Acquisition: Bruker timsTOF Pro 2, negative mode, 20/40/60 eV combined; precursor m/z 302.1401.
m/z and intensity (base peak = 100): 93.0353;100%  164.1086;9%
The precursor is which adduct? [M-H]-. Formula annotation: C17H21NO4. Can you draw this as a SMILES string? CC(COc1ccccc1)(NC(=O)C1CC1C1CC1)C(=O)O. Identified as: 2-({[1,1'-bi(cyclopropane)]-2-yl}formamido)-2-methyl-3-phenoxypropanoic acid.
